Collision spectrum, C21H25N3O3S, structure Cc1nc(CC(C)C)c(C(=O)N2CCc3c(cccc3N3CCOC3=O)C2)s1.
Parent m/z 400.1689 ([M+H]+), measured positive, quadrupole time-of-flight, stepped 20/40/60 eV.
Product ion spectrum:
400.171 999
245.093 43
217.098 38
202.087 117
182.064 501
164.053 240
158.096 109
154.069 46
143.074 63
141.037 41
140.053 113
140.017 39
130.066 87
123.027 68
117.065 40
116.061 34
115.055 50
113.042 29
79.055 42
77.039 30
Ion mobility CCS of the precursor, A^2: 194.1
